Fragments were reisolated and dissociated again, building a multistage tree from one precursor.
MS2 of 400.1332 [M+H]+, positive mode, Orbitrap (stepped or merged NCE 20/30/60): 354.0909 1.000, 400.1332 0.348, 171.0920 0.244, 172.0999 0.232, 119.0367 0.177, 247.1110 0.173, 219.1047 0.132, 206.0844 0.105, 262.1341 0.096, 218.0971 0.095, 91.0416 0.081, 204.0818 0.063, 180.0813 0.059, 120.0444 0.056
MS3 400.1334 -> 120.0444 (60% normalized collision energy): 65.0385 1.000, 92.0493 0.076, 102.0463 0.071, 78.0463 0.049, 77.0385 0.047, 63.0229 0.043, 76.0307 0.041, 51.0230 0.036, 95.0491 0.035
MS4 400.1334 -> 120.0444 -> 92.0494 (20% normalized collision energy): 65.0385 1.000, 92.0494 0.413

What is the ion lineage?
C20H22N3O4S+ -(C13H16N2O3S)-> C7H6NO+ -(CO)-> C6H6N+
Formula	C20H21N3O4S
Name	ETHYL 3-[2-METHYL-5-(3-METHYL-1H-PYRAZOL-5-YL)BENZENESULFONAMIDO]BENZOATE
Smiles	CCOC(=O)c1cccc(NS(=O)(=O)c2cc(-c3cc(C)[nH]n3)ccc2C)c1
